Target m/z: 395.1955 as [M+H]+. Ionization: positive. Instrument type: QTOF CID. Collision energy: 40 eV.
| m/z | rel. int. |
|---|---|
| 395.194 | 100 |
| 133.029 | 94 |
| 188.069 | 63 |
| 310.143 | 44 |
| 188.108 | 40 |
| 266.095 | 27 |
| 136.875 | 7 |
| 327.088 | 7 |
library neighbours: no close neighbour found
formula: C23H26N2O4
fragments: 310.143 C19H20NO3+; 188.069 C11H10NO2+; 133.029 C8H5O2+
smiles: COc1cc2c(cc1OC)CCN(C(=O)c1cccc(C(=O)NC3CC3)c1)CC2
name: N-cyclopropyl-3-(7,8-dimethoxy-2,3,4,5-tetrahydro-1H-3-benzazepine-3-carbonyl)benzamide
